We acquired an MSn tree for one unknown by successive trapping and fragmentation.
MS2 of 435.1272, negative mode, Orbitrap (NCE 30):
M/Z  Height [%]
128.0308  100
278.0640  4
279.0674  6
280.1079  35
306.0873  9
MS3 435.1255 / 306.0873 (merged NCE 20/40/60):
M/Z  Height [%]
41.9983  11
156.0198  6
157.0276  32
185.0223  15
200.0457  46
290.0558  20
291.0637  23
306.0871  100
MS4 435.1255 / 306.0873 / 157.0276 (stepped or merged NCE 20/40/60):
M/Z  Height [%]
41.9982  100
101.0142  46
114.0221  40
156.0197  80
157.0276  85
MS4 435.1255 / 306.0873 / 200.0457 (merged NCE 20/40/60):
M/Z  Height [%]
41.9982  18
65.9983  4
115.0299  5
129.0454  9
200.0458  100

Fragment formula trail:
C23H17F2N4O3-, minus C6H5F2N gives C17H12N3O3-, minus C7H6O gives C10H6N3O2-
adduct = [M-H]-
formula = C23H18F2N4O3
name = 1-(2,5-Difluorophenyl)-3-(3-(4-methoxyphenyl)-2-methyl-4-oxo-3,4-dihydroquinazolin-6-yl)urea
smiles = COc1ccc(-n2c(C)nc3ccc(NC(=O)Nc4cc(F)ccc4F)cc3c2=O)cc1
